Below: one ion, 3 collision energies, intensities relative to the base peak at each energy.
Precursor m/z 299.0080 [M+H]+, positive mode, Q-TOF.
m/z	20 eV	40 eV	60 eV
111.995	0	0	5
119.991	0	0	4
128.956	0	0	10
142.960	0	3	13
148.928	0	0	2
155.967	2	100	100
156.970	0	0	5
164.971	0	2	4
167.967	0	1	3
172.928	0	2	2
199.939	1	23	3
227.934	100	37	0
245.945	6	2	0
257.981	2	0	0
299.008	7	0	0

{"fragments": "227.934 C8H3ClNOS2+, 199.939 C7H3ClNS2+", "formula": "C12H11ClN2OS2", "smiles": "CN(C(=O)c1csc(-c2ccc(Cl)s2)n1)C1CC1"}
